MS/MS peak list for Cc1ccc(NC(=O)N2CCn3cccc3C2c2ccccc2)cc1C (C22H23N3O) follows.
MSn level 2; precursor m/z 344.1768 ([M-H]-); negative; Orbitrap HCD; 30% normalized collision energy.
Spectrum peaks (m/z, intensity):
117.0453	90	C7H5N2-
119.0607	321	C7H7N2-
120.0811	999	C8H10N-
146.0603	172	C9H8NO-
189.1021	419	C11H13N2O-
197.1072	82	C13H13N2-
344.1765	86
